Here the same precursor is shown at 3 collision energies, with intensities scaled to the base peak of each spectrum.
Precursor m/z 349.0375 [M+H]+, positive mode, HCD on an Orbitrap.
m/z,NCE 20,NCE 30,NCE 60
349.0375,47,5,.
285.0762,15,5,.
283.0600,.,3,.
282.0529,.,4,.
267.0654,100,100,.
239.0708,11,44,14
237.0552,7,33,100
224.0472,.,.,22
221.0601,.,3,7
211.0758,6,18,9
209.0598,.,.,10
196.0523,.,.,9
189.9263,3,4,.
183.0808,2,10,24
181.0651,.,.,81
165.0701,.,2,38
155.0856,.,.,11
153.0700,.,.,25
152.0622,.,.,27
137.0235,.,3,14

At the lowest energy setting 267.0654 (C16H11O4+) is the base peak; at the highest, 237.0552 (C15H9O3+) is.
{"formula": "C16H12O7S", "smiles": "COc1ccc(-c2coc3cc(O)ccc3c2=O)cc1S(=O)(=O)O"}
